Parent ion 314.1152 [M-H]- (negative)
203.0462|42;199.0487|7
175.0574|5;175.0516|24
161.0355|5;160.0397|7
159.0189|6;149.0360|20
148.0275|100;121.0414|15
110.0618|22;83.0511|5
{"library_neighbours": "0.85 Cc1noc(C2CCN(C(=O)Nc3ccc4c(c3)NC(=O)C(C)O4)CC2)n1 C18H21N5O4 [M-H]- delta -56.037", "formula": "C16H17N3O4", "smiles": "C1(=O)Nc2cc(NC(=O)Cc3c(C)noc3C)ccc2OC1C", "instrument": "Bruker timsTOF Pro 2", "collision_energy": "40 eV", "ccs": "178.9"}
